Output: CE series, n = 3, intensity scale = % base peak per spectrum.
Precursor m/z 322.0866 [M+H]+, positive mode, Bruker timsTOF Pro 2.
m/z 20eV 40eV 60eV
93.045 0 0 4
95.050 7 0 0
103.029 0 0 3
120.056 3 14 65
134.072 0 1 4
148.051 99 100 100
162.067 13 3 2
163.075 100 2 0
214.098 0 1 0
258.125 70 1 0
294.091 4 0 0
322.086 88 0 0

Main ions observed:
162.067 C8H8N3O+; 148.051 C7H6N3O+; 120.056 C6H6N3+
Chemical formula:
C14H15N3O4S
Inferred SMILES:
C1(=O)Nc2cccnc2N(S(=O)(=O)c2cc(C)oc2C)C1C
Compound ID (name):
4-[(2,5-dimethylfuran-3-yl)sulfonyl]-3-methyl-1H,2H,3H,4H-pyrido[2,3-b]pyrazin-2-one
